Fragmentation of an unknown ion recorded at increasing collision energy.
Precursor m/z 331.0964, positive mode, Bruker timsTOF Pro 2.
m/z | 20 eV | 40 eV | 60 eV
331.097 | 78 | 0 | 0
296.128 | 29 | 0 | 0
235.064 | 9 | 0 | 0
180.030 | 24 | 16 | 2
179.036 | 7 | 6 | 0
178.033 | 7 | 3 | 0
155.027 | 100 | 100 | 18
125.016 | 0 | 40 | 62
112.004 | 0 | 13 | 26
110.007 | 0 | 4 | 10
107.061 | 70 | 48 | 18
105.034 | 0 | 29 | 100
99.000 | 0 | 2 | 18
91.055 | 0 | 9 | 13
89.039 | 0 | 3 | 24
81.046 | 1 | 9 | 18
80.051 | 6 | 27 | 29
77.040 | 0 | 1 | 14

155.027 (C8H8ClO+) dominates at low energy and 105.034 (C7H5O+) at high energy.
adduct: [M+H]+
fragments: 296.128 C16H16N4O2+; 155.027 C8H8ClO+; 125.016 C7H6Cl+; 105.034 C7H5O+; 99.000 C5H4Cl+; 91.055 C7H7+; 89.039 C7H5+; 81.046 C4H5N2+
formula: C16H15ClN4O2
smiles: COc1cccc(Cc2noc(C3(n4cccn4)CC3)n2)c1Cl
